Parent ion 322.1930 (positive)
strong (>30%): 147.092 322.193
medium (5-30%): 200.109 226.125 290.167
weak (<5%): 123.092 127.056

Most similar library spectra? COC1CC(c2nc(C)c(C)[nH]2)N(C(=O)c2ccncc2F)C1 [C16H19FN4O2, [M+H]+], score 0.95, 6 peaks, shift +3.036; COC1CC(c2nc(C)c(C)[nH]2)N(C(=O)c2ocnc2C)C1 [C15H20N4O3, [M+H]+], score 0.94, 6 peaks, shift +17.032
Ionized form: [M+H]+
Which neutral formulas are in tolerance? C17H24FN3O2 (+1.5 ppm), C20H23N3O (+5.0 ppm), C12H24F5N3O (+5.5 ppm), C13H20FN9 (+9.8 ppm); 17 CHNOPSFCl formulas within 10 ppm
Elemental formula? C17H24FN3O2
Assign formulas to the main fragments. 290.167 C16H21FN3O+, 226.125 C12H17FNO2+, 200.109 C10H15FNO2+, 147.092 C9H11N2+
Candidate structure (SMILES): COC1CC(c2nc(C)c(C)[nH]2)N(C(=O)C(F)=C2CCCC2)C1
Which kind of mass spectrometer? Bruker timsTOF Pro 2
Which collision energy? 20 eV
CCS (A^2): 180.5
